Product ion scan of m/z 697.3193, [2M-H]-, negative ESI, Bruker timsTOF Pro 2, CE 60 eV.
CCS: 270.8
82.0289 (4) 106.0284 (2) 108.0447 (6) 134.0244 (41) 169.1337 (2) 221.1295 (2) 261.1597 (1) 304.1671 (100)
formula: C17H23N3O5
fragments: 304.1671 C16H22N3O3-; 134.0244 C7H4NO2-; 108.0447 C6H6NO-; 82.0289 C4H4NO-
smiles: CCCN1CCN(C(=O)c2cccn(CC(=O)O)c2=O)C(C)(C)C1=O
